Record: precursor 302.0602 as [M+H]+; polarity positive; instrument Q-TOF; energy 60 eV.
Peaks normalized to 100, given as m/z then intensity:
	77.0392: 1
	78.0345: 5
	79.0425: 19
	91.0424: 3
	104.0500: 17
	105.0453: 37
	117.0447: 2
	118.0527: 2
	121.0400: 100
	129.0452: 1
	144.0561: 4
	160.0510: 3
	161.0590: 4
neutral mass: 301.0521
precursor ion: C14H12N3O3S+
fragments: 160.0510 C8H6N3O+, 144.0561 C8H6N3+, 79.0425 C5H5N+, 78.0345 C5H4N+
formula: C14H11N3O3S
rdbe: 11
groups: aniline nitrogen; sulfonamide; benzene ring; pyridine
smiles: O=S(=O)(Nc1cc(-c2cccnc2)on1)c1ccccc1
